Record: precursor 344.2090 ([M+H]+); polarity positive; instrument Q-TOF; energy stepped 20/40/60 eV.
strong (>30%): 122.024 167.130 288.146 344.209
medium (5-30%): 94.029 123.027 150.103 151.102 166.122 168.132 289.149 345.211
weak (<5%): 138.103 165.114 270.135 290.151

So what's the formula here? C18H25N5O2. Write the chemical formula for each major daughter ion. 288.146 C14H18N5O2+, 167.130 C8H15N4+, 150.103 C8H12N3+, 122.024 C6H4NO2+, 94.029 C5H4NO+. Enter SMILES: Cc1cc(CNC(=O)c2ccc(OC(C)(C)C)nc2)nc(N(C)C)n1. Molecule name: 6-(tert-butoxy)-N-{[2-(dimethylamino)-6-methylpyrimidin-4-yl]methyl}pyridine-3-carboxamide.
